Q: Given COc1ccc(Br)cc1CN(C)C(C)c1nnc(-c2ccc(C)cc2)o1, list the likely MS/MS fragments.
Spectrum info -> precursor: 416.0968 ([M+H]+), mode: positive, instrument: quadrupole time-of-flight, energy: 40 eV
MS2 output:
30-100%: 198.9759
5-30%: 256.0334, 168.9652
0-5%: 170.9803, 92.0623, 120.0570
Collision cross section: 196.5
